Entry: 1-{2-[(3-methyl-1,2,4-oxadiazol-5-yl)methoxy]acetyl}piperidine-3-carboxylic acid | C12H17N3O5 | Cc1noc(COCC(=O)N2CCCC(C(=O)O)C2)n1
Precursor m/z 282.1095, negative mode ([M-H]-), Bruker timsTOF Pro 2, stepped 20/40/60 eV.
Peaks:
```
(97.0404 6) (C4H5N2O-)
(126.0920 37) (C7H12NO-)
(128.0713 77) (C6H10NO2-)
(140.0716 6) (C7H10NO2-)
(142.0869 7) (C7H12NO2-)
(154.0875 11) (C8H12NO2-)
(170.0820 6) (C8H12NO3-)
(184.0609 14) (C8H10NO4-)
(186.0776 15) (C8H12NO4-)
(282.1098 100) (C12H16N3O5-)
```
CCS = 190.0
